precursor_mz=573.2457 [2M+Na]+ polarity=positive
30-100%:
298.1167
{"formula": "C14H17N3O3", "rdbe": "8", "instrument": "Bruker timsTOF Pro 2", "collision_energy": "20 eV", "ccs": "230.6"}
